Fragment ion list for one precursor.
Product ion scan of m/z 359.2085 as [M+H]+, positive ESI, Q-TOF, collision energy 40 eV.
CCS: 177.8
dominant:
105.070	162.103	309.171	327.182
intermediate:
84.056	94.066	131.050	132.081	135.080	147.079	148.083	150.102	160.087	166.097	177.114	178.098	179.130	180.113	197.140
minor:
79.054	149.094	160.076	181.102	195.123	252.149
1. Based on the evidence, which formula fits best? C19H26N4O3
2. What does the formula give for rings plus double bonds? 9
3. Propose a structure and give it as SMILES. n1ncn(C)c1C1CC(O)C(CNC(=O)Cc2cccc(COC)c2)C1
